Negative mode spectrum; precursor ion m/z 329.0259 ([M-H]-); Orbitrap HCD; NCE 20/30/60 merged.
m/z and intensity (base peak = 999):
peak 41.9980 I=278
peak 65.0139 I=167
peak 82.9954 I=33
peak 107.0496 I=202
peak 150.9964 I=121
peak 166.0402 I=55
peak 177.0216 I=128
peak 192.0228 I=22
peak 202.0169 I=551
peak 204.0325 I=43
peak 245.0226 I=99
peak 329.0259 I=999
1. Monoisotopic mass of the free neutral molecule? 330.0342
2. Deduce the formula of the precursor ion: C15H10ClN4OS-
3. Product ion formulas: 245.0226 C11H6ClN4O-; 204.0325 C10H7ClN3-; 202.0169 C10H5ClN3-; 177.0216 C9H6ClN2-; 166.0402 C10H4N3-; 82.9954 C4H3S-; 65.0139 C3HN2-; 41.9980 CNO-
4. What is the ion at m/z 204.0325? C10H7ClN3-
5. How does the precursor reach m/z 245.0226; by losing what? C4H4S
6. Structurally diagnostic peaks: 41.9980 = cyanate
7. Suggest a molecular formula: C15H11ClN4OS
8. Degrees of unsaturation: 12
9. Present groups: amide; benzene ring; thiophene; pyrazole; aryl chloride
10. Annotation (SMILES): O=C(NN=Cc1cn[nH]c1-c1ccc(Cl)cc1)c1cccs1
